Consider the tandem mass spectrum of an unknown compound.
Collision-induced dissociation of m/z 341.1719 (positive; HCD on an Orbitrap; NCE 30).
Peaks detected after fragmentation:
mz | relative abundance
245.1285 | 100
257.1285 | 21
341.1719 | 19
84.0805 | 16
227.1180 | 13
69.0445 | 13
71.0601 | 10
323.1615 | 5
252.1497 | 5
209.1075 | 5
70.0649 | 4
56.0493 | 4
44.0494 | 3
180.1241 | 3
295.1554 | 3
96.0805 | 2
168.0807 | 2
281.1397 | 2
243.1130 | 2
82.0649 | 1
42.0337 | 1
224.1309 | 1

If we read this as [M+H]+, the neutral should be 341.1719 - 1.0073 = 340.1646 Da.
Tolerance 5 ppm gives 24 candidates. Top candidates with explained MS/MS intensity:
C17H20N6O2 -0.4 ppm, 100%
C9H22ClFN10O -1.3 ppm, 93%
C14H24ClF3N4 +1.4 ppm, 87%
Peak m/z 224.1309 is consistent with C15H16N2+, a subformula of C17H20N6O2 but not of C9H22ClFN10O.
Record: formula C17H20N6O2; mass accuracy -0.4 ppm; RDBE 11; chosen by fragment support.
Going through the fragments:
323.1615 C17H19N6O+, loss of water (H2O)
257.1285 C15H17N2O2+, loss of C2H4N4
245.1285 C14H17N2O2+, loss of C3H4N4
227.1180 C14H15N2O+, loss of C3H6N4O
84.0805 C5H10N+, loss of C12H11N5O2; tetrahydropyridinium (piperidine type)
Our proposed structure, n1nn(C)nc1CN1CCC(c2c[nH]c3ccc(C(=O)O)cc23)CC1, matches the formula C17H20N6O2.
